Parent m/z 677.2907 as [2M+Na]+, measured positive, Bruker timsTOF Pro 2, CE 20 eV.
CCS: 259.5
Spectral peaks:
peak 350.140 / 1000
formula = C16H25NO4S
fragments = 350.140 C16H25NNaO4S+
